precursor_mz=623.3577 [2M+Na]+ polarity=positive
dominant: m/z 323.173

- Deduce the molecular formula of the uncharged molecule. C18H24N2O2
- What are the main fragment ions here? 323.173 C18H24N2NaO2+
- Instrument: Bruker timsTOF Pro 2
- Which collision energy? 20/40/60 eV combined
- Collision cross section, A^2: 245.5
